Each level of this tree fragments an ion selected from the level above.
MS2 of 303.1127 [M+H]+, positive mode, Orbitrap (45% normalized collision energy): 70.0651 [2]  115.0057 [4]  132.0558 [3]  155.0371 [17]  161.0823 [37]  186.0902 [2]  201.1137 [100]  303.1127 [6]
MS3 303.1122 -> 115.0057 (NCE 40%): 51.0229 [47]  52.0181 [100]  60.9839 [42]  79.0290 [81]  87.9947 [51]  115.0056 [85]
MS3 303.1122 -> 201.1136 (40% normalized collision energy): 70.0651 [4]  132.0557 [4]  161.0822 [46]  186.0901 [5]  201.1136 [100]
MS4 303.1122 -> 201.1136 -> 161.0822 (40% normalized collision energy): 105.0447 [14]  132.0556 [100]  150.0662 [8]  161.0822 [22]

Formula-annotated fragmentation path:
C14H16ClN6+ -(C10H12N4)-> C4H4ClN2+
C14H16ClN6+ -(C3H3ClN2)-> C11H13N4+ -(C3H4)-> C8H9N4+
- Give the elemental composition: C14H15ClN6
- Canonical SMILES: Cn1ccc2c(N3CC(Cn4cc(Cl)cn4)C3)ncnc21
